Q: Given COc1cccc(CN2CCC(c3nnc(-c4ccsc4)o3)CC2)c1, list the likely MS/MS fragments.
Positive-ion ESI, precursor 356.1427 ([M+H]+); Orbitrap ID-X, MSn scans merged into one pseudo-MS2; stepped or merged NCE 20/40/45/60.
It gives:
52.0307 (8, C4H4+), 65.0385 (31, C5H5+), 77.0384 (7, C6H5+), 78.0463 (45, C6H6+), 91.0541 (50, C7H7+), 95.0490 (9, C6H7O+), 121.0645 (100, C8H9O+), 356.1424 (43, C19H22N3O2S+)
